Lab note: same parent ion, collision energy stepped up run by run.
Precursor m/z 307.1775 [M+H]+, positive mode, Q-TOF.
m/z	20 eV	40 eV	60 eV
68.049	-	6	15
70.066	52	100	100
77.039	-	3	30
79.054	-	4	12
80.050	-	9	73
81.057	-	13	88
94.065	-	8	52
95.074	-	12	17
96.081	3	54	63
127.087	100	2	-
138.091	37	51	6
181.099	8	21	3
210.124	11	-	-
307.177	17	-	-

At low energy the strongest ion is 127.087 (C6H11N2O+), but at high energy 70.066 (C4H8N+) outgrows it.
1. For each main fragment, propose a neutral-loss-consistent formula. 210.124 C10H16N3O2+, 181.099 C9H13N2O2+, 138.091 C8H12NO+, 127.087 C6H11N2O+, 96.081 C6H10N+, 95.074 C6H9N+, 94.065 C6H8N+, 81.057 C5H7N+
2. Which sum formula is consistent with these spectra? C15H22N4O3
3. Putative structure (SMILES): CCC(NC(=O)N1CC(=O)N(C2CC2)C1)c1c(C)noc1C
